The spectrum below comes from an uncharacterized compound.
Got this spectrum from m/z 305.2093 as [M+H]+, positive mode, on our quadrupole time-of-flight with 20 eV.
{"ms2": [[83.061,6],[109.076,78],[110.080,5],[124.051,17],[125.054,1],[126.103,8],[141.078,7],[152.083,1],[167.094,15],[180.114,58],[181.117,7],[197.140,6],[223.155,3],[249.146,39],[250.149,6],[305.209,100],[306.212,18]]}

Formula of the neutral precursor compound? C15H24N6O. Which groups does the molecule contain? urea, pyrazole. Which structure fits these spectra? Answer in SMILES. CCC(C)n1ncc(NC(=O)NC(C)c2cnn(C)c2)c1C.
